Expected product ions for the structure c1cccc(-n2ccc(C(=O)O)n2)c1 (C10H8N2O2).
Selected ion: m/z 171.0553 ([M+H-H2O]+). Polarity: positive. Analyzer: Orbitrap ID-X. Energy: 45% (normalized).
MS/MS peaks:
89.0388  50
95.0493  21
116.0498  100
142.0531  61 C9H6N2+
